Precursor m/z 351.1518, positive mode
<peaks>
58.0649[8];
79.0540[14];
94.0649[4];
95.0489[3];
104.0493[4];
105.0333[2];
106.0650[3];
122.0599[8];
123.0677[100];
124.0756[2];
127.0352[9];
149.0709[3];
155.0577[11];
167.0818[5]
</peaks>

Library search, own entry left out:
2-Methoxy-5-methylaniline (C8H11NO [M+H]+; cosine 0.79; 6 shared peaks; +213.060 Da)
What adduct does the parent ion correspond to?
[M+H]+
Empirical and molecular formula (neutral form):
C18H20F2N2O3
Precursor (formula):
C18H21F2N2O3+
Main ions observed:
167.0818 C8H11N2O2+, 149.0709 C8H9N2O+, 127.0352 C7H5F2+, 123.0677 C7H9NO+, 122.0599 C7H8NO+, 104.0493 C7H6N+, 94.0649 C6H8N+, 58.0649 C3H8N+
Assigned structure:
CCc1cc(C(=O)NC(CC)C(O)c2c(F)cccc2F)cc(=O)[nH]1
Which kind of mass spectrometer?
Orbitrap ID-X
Which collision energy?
NCE 60
